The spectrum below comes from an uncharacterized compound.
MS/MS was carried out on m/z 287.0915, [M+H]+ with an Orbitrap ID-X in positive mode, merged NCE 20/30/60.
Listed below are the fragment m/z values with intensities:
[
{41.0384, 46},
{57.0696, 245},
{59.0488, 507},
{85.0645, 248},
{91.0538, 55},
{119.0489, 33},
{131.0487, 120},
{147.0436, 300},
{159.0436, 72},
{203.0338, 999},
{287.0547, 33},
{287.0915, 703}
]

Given [M+H]+, one obtains M = 287.0915 - 1.0073 = 286.0842 Da.
The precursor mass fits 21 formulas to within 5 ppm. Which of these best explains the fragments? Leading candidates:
C16H14O5 +0.3 ppm, 100%
C14H16F2O2S +1.1 ppm, 100%
C10H15N4O4P +4.0 ppm, 100%
Rather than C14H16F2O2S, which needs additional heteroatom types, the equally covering C16H14O5 is selected (+0.3 ppm, RDBE 10).
My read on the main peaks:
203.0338 C11H7O4+, loss of C5H8O
159.0436 C10H7O2+, loss of C6H8O3
85.0645 C5H9O+, loss of C11H6O4
59.0488 C3H7O+, loss of C13H8O4
57.0696 C4H9+, loss of C12H6O5; butyl cation
What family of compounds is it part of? Phenylpropanoids and polyketides > Coumarins and derivatives
What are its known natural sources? Angelica dahurica, Prangos latiloba and 24 more
Our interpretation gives (+)-Oxypeucedanin (C16H14O5): CC1(C)OC1COc1c2ccoc2cc2oc(=O)ccc12
